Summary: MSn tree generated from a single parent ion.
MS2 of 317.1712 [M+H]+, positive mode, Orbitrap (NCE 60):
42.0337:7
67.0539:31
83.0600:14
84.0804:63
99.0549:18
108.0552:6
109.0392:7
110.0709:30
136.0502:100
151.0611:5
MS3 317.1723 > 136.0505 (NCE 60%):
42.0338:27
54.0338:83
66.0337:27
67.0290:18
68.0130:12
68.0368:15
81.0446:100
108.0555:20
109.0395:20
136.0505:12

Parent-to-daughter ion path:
C15H21N6O2+ -(C9H15N3O)-> C6H6N3O+
1. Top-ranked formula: C15H20N6O2
2. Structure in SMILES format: Cc1ncc(NC(=O)NC2CCCC2Oc2cnn(C)c2)cn1
